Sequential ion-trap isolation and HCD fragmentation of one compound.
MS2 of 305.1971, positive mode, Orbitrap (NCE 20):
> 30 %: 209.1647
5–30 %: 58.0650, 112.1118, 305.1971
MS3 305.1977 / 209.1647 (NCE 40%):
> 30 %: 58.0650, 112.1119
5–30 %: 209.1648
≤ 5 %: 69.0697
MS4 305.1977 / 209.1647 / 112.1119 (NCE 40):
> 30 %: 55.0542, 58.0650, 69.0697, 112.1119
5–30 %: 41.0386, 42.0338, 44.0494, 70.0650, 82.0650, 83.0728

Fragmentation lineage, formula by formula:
C16H25N4O2+, minus C4H4N2O gives C12H21N2O+, minus C5H7NO gives C7H14N+
What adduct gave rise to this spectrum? [M+H]+. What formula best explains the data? C16H24N4O2. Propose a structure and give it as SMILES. n1cccnc1OCC1CCCN(CC2CC(=O)N(C)C2)C1.
